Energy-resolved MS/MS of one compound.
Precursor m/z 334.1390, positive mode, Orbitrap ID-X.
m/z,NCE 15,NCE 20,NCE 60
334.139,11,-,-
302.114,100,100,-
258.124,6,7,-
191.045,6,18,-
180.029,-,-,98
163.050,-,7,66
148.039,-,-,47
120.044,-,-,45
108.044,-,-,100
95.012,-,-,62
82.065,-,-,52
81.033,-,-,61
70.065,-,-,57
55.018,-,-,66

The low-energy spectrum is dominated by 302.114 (C15H16N3O4+), the high-energy spectrum by 108.044 (C6H6NO+).
1. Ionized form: [M+H]+
2. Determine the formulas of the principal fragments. 302.114 C15H16N3O4+, 191.045 C9H7N2O3+, 163.050 C8H7N2O2+, 148.039 C8H6NO2+, 120.044 C7H6NO+, 108.044 C6H6NO+, 95.012 C5H3O2+, 82.065 C5H8N+
3. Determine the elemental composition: C16H19N3O5
4. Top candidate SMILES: COC(=O)N1CCC(CNC(=O)c2cc(-c3ccco3)on2)CC1
